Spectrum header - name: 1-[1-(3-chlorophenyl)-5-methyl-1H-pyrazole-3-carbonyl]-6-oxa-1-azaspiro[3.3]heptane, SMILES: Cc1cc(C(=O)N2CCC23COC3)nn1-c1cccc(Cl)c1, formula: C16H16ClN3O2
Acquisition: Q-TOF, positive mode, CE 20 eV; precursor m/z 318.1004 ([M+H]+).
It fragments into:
ABUNDANT, > 30 %: 219.0328 318.1017. LESS ABUNDANT, 5–30 %: 218.0489 248.0590. LOW ABUNDANCE, ≤ 5 %: 82.0652 101.0602 288.0899.
CCS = 253.7
